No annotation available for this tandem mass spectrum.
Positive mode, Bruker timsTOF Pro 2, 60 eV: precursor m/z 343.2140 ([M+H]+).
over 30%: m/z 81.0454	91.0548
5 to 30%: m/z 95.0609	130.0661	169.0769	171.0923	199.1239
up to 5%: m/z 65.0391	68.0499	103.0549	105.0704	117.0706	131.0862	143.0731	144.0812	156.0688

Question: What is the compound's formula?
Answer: C19H26N4O2
Question: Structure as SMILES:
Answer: CC1CN(C(=O)NCc2nccn2CCCc2ccccc2)CCO1
